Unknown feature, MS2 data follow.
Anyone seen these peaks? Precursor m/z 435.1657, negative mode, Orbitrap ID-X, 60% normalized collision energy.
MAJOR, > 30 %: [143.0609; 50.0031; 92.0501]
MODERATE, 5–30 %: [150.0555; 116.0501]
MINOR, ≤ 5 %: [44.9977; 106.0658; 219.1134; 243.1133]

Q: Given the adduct [M+HCOO]-, what is the neutral mass? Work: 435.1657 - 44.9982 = 390.1675 Da.
Formula: C22H22N4O3, -4.3 ppm, RDBE 14 (one of 56 candidates at 5 ppm).
Fragments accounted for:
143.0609 C9H7N2-, loss of C14H16N2O5
116.0501 C8H6N-, loss of C15H17N3O5
106.0658 C7H8N-, loss of C16H15N3O5
50.0031 C3N-, loss of C20H23N3O5
Parts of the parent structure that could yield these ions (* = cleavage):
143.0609 *c1cnn(-c2ccccc2)c1
106.0658 *Nc1cccc(*)c1C
Assigned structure Cc1c(NC(=O)c2cnn(-c3ccccc3)c2)cccc1C(=O)N1CCOCC1; molecular formula C22H22N4O3.
